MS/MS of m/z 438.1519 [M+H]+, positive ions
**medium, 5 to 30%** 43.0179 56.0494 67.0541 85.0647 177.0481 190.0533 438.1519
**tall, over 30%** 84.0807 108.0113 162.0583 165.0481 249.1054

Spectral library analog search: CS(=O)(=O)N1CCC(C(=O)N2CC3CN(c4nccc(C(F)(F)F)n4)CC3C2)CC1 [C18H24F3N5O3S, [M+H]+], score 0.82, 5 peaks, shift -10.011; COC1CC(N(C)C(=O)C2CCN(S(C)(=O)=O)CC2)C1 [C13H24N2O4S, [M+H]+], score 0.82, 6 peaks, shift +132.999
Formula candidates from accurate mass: C20H27N3O4S2 (+0.7 ppm), C16H31F3NO3PS2 (+2.6 ppm), C15H28ClN7O2S2 (+2.7 ppm), C18H32NO5PS2 (-3.0 ppm), C17H25F2N3O6S (+3.2 ppm); 97 CHNOPSFCl formulas within 5 ppm
Assigned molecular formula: C20H27N3O4S2
Please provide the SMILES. Cc1cccc2sc(N(CC3CCCO3)C(=O)C3CCN(S(C)(=O)=O)CC3)nc12
Instrument: Orbitrap ID-X, MSn scans merged into one pseudo-MS2
Energy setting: NCE 20/30/40/60 merged
